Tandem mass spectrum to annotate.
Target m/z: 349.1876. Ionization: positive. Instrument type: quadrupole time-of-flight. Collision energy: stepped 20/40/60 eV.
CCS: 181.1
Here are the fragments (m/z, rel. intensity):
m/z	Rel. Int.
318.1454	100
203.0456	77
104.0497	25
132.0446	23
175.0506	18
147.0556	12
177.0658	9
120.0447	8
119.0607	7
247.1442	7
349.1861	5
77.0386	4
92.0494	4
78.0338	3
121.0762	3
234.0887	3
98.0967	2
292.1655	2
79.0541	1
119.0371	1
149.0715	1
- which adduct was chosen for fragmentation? [M+H]+
- Which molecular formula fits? C17H24N4O4
- Which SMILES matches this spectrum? CNC(=O)NC(=O)CNc1cccc(C(=O)N2CCCC(CO)C2)c1
